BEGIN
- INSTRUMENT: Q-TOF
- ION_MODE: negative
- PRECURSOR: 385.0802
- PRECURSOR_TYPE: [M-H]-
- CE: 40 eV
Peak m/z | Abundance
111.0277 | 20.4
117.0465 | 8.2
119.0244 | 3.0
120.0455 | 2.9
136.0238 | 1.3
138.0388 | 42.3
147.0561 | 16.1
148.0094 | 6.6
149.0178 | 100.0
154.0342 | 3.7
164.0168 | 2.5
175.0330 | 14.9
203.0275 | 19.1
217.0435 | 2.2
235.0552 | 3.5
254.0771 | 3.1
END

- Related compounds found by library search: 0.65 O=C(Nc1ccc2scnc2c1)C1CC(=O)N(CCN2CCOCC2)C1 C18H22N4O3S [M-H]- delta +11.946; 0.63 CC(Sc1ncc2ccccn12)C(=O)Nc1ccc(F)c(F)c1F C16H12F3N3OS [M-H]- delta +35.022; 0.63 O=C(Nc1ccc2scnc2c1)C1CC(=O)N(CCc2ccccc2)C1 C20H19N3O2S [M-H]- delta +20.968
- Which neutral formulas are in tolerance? C18H18N4O2S2 (+0.9 ppm), C15H16F2N4O4S (+3.7 ppm), C11H18F3N6O2PS (-7.0 ppm); 187 CHNOPSFCl formulas within 10 ppm
- Composition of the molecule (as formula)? C18H18N4O2S2
- Translate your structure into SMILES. c12ccccc1[nH]c(SC(C)C(=O)Nc1sc3c(c1C(N)=O)CCC3)n2
